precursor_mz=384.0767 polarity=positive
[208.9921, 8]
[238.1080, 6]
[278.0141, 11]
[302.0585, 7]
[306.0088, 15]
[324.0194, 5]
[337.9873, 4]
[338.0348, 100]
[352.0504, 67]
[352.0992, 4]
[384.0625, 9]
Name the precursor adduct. [M+H]+. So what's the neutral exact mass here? 383.0691. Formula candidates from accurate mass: C17H10F5N3O2 (+0.3 ppm), C18H19Cl2NO4 (+0.8 ppm), C9H23ClN3O7PS (+3.0 ppm), C23H14NO3P (-4.5 ppm), C12H13F4N5O3S (+5.0 ppm); 84 CHNOPSFCl formulas within 5 ppm. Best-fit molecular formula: C18H19Cl2NO4. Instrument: Orbitrap ID-X. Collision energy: 20% (normalized).
